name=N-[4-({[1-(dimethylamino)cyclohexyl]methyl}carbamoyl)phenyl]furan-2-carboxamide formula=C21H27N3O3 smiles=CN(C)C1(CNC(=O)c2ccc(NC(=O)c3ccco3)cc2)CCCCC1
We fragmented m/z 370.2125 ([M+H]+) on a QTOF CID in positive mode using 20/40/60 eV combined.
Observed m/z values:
67.0547 (3, C5H7+), 93.0338 (5), 94.0293 (3, C5H4NO+), 95.0130 (39, C5H3O2+), 95.0860 (11, C7H11+), 120.0448 (3, C7H6NO+), 121.0289 (47), 188.0713 (10, C11H10NO2+), 214.0505 (100, C12H8NO3+), 231.0769 (13, C12H11N2O3+), 325.1555 (66, C19H21N2O3+), 370.2133 (45, C21H28N3O3+)
Collision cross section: 199.8
